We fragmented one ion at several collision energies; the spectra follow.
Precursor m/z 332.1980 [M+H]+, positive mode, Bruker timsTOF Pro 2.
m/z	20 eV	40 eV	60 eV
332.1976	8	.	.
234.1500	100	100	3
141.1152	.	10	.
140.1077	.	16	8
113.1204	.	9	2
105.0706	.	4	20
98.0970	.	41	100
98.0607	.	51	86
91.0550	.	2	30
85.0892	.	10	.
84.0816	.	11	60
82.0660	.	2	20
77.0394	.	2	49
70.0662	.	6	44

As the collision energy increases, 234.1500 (C14H20NO2+) gives way to 98.0970 (C6H12N+) as the dominant ion.
Question: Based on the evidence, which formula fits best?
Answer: C18H25N3O3
Question: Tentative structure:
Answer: CCc1nnc(CN2CC(COc3ccccc3)OC(C)(C)C2)o1
